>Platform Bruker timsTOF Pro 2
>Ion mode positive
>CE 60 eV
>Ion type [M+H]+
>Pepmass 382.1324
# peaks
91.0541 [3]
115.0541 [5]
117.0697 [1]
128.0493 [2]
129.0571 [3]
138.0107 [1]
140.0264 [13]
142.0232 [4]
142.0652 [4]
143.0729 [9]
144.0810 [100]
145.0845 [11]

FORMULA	C21H20ClN3O2
SMILES	Cc1ccc2c(CC(=O)NC3CCN(c4ccc(Cl)cc4)C3=O)c[nH]c2c1
